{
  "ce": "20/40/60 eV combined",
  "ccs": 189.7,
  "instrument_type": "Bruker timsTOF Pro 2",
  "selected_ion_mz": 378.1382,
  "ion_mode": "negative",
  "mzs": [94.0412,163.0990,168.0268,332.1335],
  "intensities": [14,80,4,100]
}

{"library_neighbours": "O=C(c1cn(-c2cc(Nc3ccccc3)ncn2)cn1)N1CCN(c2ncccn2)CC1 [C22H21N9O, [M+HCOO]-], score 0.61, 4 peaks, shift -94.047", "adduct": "[M+HCOO]-", "neutral_mass": "333.1401", "formula": "C16H17F2N5O", "fragments": "332.1335 C16H16F2N5O-; 168.0268 C8H4F2NO-; 163.0990 C8H11N4-; 94.0412 C4H4N3-", "smiles": "O=C(NCc1ccc(F)c(F)c1)N1CCN(c2cccnn2)CC1", "name": "N-[(3,4-difluorophenyl)methyl]-4-(pyridazin-3-yl)piperazine-1-carboxamide"}
